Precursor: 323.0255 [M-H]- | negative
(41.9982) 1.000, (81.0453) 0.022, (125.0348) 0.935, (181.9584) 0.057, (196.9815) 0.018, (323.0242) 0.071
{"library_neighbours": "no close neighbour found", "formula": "C14H13ClN2O3S", "class": "Benzothiophenes / 1-benzothiophenes", "name": "3-chloro-N'-(cyclopropylcarbonyl)-6-methoxy-1-benzothiophene-2-carbohydrazide", "smiles": "COc1ccc2c(Cl)c(C(=O)NNC(=O)C3CC3)sc2c1", "instrument": "Orbitrap ID-X, MSn scans merged into one pseudo-MS2", "collision_energy": "NCE 20/30/40/60 merged"}
